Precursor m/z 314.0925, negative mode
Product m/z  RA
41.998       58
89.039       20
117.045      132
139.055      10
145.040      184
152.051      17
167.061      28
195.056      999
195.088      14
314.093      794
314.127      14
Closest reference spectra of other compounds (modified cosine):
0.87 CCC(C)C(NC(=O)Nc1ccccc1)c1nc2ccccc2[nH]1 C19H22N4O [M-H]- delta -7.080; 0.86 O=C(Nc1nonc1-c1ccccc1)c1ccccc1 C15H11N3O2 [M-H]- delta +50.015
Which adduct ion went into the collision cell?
[M-H]-
Predicted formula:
C19H13N3O2
Assigned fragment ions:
145.040 C8H5N2O-, 117.045 C7H5N2-, 41.998 CNO-
Informative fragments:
41.998 = cyanate
Unsaturation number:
15
Propose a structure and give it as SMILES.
c1cccc(-c2nnc(NC(=O)c3ccc4ccccc4c3)o2)c1
MS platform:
Orbitrap ID-X
CE:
NCE 20/30/60 merged
